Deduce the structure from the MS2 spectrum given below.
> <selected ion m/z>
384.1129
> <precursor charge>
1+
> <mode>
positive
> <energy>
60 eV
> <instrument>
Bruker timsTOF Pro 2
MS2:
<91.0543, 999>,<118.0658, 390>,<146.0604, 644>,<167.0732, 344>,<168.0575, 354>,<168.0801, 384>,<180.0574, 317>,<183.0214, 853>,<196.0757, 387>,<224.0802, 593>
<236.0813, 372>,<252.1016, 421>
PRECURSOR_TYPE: [M+H]+
Mass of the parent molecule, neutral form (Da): 383.1037
Annotated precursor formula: C20H19ClN3O3+
For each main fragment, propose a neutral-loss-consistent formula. 183.0214 C9H8ClO2+, 146.0604 C9H8NO+, 91.0543 C7H7+
Ion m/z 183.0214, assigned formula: C9H8ClO2+
Loss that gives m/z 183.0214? C11H11N3O
What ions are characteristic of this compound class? 91.0543 = benzyl/tropylium
Best-fit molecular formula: C20H18ClN3O3
Note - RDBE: 13
What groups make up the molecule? amide; benzene ring; imidazole; aryl chloride
Give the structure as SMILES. O=C(Cc1cc(Cl)c2c(c1)OCCO2)Nc1cccc(Cn2ccnc2)c1
